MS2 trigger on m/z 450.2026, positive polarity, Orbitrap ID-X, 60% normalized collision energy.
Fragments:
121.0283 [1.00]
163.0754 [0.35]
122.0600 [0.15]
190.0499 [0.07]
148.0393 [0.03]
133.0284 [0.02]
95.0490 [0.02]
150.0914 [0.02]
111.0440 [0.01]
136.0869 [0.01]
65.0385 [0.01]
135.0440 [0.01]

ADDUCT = [M+H]+
NEUTRAL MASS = 449.1951
PRECURSOR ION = C25H28N3O5+
FRAGMENTS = 190.0499 C10H8NO3+; 163.0754 C10H11O2+; 148.0393 C8H6NO2+; 122.0600 C7H8NO+; 121.0283 C7H5O2+
FORMULA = C25H27N3O5
RDBE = 14
GROUPS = lactam; ketone; benzene ring; furan; imidazole
SMILES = CCCOc1ccc(C(O)=C2C(=O)C(=O)N(CCCn3ccnc3)C2c2ccc(C)o2)cc1
